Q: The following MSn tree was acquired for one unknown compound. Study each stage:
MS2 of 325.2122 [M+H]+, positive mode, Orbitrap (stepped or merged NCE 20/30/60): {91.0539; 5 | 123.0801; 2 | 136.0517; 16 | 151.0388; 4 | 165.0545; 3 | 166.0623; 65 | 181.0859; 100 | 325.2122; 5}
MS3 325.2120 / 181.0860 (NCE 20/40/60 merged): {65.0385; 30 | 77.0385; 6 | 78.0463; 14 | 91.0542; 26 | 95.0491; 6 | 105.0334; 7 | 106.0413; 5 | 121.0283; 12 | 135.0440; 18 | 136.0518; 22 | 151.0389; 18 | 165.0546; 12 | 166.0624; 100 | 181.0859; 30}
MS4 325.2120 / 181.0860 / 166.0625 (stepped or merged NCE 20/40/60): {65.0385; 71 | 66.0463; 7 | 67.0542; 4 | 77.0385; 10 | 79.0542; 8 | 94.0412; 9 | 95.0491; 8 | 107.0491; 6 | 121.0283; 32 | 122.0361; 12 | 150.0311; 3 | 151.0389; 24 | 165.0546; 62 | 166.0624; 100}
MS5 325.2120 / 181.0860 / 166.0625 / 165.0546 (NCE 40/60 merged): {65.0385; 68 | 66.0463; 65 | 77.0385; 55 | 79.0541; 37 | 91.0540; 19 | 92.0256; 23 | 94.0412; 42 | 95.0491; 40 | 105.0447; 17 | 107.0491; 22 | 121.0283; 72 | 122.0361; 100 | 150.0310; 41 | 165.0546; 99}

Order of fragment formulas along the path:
C17H29N2O4+, minus C7H16N2O gives C10H13O3+, minus CH3 gives C9H10O3+, minus H gives C9H9O3+
FORMULA: C17H28N2O4
SMILES: COc1ccc(CNCCCN2CCOCC2)c(OC)c1OC
